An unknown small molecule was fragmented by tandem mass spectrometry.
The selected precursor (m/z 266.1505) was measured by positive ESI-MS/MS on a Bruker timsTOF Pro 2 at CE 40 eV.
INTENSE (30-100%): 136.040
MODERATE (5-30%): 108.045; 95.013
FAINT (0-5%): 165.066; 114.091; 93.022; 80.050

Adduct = [M+H]+
Precursor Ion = C13H20N3O3+
Formula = C13H19N3O3
Rdbe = 6
Smiles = CCCNC(=O)CCNC(=O)c1ccc(OC)nc1
